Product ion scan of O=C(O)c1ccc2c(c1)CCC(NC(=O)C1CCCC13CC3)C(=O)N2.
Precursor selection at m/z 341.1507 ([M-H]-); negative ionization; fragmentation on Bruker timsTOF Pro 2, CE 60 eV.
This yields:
30-100% | 106.0657 [C7H8N-] / 116.0496 [C8H6N-] / 118.0653 [C8H8N-] / 132.0447 [C8H6NO-] / 138.0923 [C8H12NO-]
5-30% | 130.0650 [C9H8N-] / 164.1069 [C10H14NO-] / 175.0895 [C10H11N2O-]
